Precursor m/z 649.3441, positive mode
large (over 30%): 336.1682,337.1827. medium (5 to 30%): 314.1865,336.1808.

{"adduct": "[2M+Na]+", "formula": "C18H23N3O2", "instrument": "Bruker timsTOF Pro 2", "collision_energy": "20 eV", "ccs": "270.6"}
